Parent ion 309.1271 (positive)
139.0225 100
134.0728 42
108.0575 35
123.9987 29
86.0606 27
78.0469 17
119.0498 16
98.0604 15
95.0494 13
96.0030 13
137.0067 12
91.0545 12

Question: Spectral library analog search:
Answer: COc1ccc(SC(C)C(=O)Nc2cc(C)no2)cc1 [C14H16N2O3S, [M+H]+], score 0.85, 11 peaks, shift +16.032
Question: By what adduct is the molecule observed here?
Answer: [M+H]+
Question: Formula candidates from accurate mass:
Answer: C15H20N2O3S (+1.2 ppm), C12H18F6O2 (-4.1 ppm), C14H25ClO3S (-4.8 ppm); 43 CHNOPSFCl formulas within 10 ppm
Question: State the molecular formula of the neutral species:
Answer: C15H20N2O3S
Question: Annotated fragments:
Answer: 139.0225 C7H7OS+, 123.9987 C6H4OS+, 108.0575 C7H8O+
Question: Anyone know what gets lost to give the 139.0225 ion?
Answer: C8H14N2O2
Question: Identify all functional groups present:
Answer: amide; lactam; methoxy; thioether; benzene ring
Question: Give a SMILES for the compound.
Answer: c1(SC(C)C(=O)N2CCNC(=O)CC2)ccc(OC)cc1
Question: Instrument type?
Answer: Bruker timsTOF Pro 2
Question: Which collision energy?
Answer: 60 eV
Question: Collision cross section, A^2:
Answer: 166.2
